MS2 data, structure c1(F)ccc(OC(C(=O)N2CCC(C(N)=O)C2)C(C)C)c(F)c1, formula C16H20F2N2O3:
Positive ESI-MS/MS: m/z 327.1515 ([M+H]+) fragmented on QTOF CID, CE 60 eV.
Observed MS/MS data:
<pre>
68.0495; 7% <C4H6N+>
69.0335; 16% <C4H5O+>
70.0288; 3% <C3H4NO+>
70.0654; 21% <C4H8N+>
72.0445; 8% <C3H6NO+>
82.0657; 2% <C5H8N+>
86.0602; 21% <C4H8NO+>
95.0298; 6%
96.0438; 11% <C5H6NO+>
98.0600; 68% <C5H8NO+>
101.0198; 100% <C5H3F2+>
109.0470; 2%
111.0250; 2%
113.0208; 11% <C6H3F2+>
115.0352; 5% <C6H5F2+>
115.0868; 44% <C5H11N2O+>
124.0402; 5%
124.1127; 4% <C8H14N+>
129.0150; 72% <C6H3F2O+>
143.0307; 11% <C7H5F2O+>
</pre>
CCS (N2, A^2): 170.7
